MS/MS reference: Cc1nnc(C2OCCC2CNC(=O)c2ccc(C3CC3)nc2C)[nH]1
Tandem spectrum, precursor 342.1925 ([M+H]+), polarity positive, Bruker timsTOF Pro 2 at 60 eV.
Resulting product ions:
104.0500	59	C7H6N+
105.0705	147
115.0547	121	C9H7+
117.0578	999	C8H7N+
130.0658	166	C9H8N+
131.0735	207	C9H9N+
132.0813	550	C9H10N+
160.0761	115	C10H10NO+
